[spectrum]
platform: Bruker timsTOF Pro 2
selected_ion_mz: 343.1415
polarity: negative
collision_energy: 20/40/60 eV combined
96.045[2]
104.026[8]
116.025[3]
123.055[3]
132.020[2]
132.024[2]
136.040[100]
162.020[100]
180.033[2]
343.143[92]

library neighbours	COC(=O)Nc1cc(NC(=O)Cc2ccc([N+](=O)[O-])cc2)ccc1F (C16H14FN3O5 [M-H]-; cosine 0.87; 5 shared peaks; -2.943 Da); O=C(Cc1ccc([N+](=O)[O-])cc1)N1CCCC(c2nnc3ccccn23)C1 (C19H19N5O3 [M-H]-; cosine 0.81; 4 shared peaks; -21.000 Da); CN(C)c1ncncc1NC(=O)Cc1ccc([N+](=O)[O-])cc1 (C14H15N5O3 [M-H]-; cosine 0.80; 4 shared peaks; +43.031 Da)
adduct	[M-H]-
candidate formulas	C17H20N4O4 (+0.9 ppm), C13H27F2N2O2PS (-3.2 ppm), C14H24N4O4S (-8.9 ppm); 62 CHNOPSFCl formulas within 10 ppm
formula	C17H20N4O4
fragments	162.020 C8H4NO3-, 136.040 C7H6NO2-
smiles	Cn1cc(C2(C)CN(C(=O)Cc3cccc([N+](=O)[O-])c3)CCO2)cn1
